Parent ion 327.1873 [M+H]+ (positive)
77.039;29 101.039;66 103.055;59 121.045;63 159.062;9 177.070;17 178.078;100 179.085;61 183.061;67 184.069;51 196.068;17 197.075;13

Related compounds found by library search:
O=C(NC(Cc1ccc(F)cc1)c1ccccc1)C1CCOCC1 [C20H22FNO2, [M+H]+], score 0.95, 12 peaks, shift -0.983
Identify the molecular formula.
C20H23FN2O
Substructure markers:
77.039 = phenyl
What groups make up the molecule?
amide, secondary amine, benzene ring, aryl fluoride
Which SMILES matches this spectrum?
O=C(CNCC1CC1)NC(Cc1ccccc1)c1ccccc1F
Proper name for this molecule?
2-[(cyclopropylmethyl)amino]-N-[1-(2-fluorophenyl)-2-phenylethyl]acetamide
Which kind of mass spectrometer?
Bruker timsTOF Pro 2
CE:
60 eV
Collision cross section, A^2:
179.6
